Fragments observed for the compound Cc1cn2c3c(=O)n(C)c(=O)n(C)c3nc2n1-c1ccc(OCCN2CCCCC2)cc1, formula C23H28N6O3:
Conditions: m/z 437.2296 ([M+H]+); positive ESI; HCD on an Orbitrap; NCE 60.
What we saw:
high (30-100%): 84.081, 112.112, 85.089 | mid (5-30%): 69.070, 56.050, 269.105, 55.054, 70.065, 241.110 | low (0-5%): 44.050, 325.118, 326.127
